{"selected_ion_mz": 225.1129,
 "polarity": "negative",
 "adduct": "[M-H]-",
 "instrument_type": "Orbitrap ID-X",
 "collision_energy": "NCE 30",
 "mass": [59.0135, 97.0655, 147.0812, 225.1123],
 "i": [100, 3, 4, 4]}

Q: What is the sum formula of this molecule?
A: C12H18O4
Q: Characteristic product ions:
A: 59.0135 = acetate or sugar cross-ring ion
Q: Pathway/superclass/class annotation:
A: Fatty acids / Octadecanoids
Q: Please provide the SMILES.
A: O=C(O)CC1CCC(=O)C1CC=CCCO
Q: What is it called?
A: 12-hydroxyjasmonic acid
Q: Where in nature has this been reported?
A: Solanum tuberosum, Solanum lycopersicum, Origanum vulgare, among others
